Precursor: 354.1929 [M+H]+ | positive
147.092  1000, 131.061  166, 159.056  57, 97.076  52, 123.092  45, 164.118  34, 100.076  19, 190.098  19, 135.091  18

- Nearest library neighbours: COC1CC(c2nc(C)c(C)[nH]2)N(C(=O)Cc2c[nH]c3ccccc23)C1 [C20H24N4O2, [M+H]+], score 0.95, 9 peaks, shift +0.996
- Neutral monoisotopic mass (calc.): 353.1852
- Which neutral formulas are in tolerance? C19H23N5O2 (+1.3 ppm), C15H28FNO7 (+1.8 ppm), C16H27ClF3N3 (+3.0 ppm), C16H27N5O2S (-8.3 ppm); 34 CHNOPSFCl formulas within 10 ppm
- State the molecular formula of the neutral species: C19H23N5O2
- Label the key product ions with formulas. 159.056 C9H7N2O+, 147.092 C9H11N2+, 131.061 C8H7N2+
- What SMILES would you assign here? c1(C2CC(OC)CN2C(=O)Cc2c[nH]c3ncccc23)nc(C)c(C)[nH]1
- MS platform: Bruker timsTOF Pro 2
- Which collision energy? 40 eV
- CCS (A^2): 177.3
